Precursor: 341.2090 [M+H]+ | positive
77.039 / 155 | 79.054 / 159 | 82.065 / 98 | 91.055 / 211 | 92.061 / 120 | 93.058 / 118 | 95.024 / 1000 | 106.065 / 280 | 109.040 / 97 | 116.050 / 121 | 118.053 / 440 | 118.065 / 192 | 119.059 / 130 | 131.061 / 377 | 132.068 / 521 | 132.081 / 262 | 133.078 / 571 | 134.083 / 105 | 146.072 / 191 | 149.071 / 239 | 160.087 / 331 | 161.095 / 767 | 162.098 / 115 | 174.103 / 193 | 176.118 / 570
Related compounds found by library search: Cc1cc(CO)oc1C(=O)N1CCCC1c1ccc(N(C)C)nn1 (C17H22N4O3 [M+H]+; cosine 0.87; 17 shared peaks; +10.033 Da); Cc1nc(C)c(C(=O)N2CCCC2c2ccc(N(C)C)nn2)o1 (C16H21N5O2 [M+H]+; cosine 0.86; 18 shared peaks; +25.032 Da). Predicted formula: C18H24N6O. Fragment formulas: 176.118 C10H14N3+, 133.078 C8H9N2+, 132.068 C8H8N2+, 118.053 C7H6N2+, 95.024 C4H3N2O+. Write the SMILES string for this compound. CN(C)c1ccc(C2CCCN2C(=O)c2cnn(C3CCC3)c2)nn1. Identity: 6-[1-(1-cyclobutyl-1H-pyrazole-4-carbonyl)pyrrolidin-2-yl]-N,N-dimethylpyridazin-3-amine. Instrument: Bruker timsTOF Pro 2. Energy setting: 60 eV. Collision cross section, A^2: 188.9.
